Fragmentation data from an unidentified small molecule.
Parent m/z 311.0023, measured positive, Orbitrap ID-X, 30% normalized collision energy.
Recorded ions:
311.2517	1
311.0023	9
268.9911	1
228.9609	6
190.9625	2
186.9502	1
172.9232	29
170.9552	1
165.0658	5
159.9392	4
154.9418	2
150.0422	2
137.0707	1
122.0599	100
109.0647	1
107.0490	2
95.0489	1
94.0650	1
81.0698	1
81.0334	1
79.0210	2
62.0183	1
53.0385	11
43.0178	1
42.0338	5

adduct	[M+H]+
formula	C12H11BrN2O3
smiles	CC(=NNC(=O)c1ccc(Br)o1)c1ccc(C)o1
